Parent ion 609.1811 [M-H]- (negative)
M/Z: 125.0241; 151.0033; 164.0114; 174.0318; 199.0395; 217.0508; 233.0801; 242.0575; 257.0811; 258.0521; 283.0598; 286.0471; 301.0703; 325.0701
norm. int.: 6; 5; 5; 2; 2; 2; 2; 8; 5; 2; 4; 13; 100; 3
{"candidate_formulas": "C28H34O15 (-2.3 ppm), C15H32F6N10O5S2 (-3.1 ppm), C21H39F5O10S2 (-3.4 ppm); 448 CHNOPSFCl formulas within 5 ppm", "formula": "C28H34O15", "rdbe": "12", "class": "Flavonoid glycosides", "smiles": "COc1ccc(C2CC(=O)c3c(O)cc(OC4OC(COC5OC(C)C(O)C(O)C5O)C(O)C(O)C4O)cc3O2)cc1O", "name": "hesperidin", "main_family": "Rutaceae", "instrument": "Orbitrap ID-X", "collision_energy": "NCE 45"}
